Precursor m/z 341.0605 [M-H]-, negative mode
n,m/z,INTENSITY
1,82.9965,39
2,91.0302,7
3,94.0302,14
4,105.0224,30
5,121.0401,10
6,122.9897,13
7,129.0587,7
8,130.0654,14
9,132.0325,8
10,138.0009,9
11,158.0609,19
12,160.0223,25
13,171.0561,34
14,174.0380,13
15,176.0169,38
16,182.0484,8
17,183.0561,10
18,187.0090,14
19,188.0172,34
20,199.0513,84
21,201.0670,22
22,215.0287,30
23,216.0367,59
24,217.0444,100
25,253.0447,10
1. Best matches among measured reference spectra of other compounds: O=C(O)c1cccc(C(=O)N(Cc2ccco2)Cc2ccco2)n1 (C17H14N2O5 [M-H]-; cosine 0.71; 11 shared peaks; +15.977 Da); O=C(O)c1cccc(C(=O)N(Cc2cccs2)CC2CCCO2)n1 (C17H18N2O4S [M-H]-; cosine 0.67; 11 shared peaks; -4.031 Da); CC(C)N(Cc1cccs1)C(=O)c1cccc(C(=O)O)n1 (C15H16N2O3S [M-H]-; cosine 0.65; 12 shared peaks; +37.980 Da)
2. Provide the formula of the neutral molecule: C17H14N2O4S
3. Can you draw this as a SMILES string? O=C(O)c1cccc(C(=O)N(Cc2ccco2)Cc2cccs2)n1
4. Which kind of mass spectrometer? Bruker timsTOF Pro 2
5. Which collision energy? 40 eV
6. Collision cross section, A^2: 181.4
